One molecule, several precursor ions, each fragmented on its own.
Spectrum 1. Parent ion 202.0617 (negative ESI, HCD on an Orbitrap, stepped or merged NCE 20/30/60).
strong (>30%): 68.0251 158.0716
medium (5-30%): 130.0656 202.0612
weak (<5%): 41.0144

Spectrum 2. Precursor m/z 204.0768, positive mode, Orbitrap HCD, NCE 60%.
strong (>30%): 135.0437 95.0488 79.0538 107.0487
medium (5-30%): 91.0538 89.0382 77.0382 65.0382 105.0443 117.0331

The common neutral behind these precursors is 203.0690 from 202.0617 as [M-H]-, 203.0695 from 204.0768 as [M+H]+.
{"formula": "C10H9N3O2", "fragments": "from the [M+H]+ precursor, 135.0437 C8H7O2+; 107.0487 C7H7O+; 95.0488 C6H7O+; 91.0538 C7H7+; 79.0538 C6H7+", "smiles": "c1c(Cn2ccnn2)cccc1C(=O)O"}
